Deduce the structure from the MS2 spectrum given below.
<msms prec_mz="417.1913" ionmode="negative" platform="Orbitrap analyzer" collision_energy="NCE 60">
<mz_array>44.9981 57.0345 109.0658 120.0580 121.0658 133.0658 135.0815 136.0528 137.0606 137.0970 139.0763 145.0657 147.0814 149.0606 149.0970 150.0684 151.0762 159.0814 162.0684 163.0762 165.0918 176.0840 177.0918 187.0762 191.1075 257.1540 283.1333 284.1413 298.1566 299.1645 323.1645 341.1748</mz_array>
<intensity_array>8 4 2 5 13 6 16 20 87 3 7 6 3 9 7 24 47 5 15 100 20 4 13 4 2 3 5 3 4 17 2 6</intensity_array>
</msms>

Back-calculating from [M+HCOO]-, 417.1913 - 44.9982 yields a neutral mass of 372.1931 Da.
With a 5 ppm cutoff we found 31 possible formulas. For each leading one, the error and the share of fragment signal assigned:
C20H30F2O2S -1.0 ppm, 100%
C16H29N4O4P +1.2 ppm, 100%
C22H28O5 -1.5 ppm, 100%
C23H29FOS +2.1 ppm, 100%
C15H25FN6O4 +2.6 ppm, 100%
Fragment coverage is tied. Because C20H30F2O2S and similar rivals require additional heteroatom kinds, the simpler C22H28O5 is chosen (-1.5 ppm; RDBE 9).
Proposed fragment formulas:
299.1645 C19H23O3-, loss of C4H6O4
165.0918 C10H13O2-, loss of C13H16O5
163.0762 C10H11O2-, loss of C13H18O5
162.0684 C10H10O2-, loss of C13H19O5
151.0762 C9H11O2-, loss of C14H18O5
150.0684 C9H10O2-, loss of C14H19O5
137.0606 C8H9O2-, loss of C15H20O5
136.0528 C8H8O2-, loss of C15H21O5
135.0815 C9H11O-, loss of C14H18O6
So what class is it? Hydroxysteroids
Final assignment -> meprednisone, C22H28O5, CC1CC2C3CCC4=CC(=O)C=CC4(C)C3C(=O)CC2(C)C1(O)C(=O)CO
